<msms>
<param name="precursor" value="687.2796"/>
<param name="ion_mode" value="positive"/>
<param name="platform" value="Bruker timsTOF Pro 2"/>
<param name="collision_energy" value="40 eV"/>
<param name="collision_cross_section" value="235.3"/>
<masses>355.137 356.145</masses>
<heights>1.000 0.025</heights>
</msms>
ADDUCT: [2M+Na]+
FORMULA: C14H19F3N4O2
